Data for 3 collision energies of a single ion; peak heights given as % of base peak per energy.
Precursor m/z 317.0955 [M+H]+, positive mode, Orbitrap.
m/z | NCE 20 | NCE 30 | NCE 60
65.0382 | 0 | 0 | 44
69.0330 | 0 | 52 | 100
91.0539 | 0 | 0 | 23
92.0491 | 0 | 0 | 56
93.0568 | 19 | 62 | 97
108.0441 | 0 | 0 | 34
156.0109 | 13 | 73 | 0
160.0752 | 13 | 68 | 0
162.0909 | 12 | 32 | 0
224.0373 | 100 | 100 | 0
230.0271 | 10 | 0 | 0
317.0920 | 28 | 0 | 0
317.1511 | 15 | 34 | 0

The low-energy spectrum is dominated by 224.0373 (C10H10NO3S+), the high-energy spectrum by 69.0330 (C4H5O+).
1. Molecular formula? C16H16N2O3S
2. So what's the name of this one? N-[4-(anilinosulfonyl)phenyl]cyclopropanecarboxamide
3. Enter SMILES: O=S(=O)(Nc1ccccc1)c1ccc(NC(=O)C2CC2)cc1
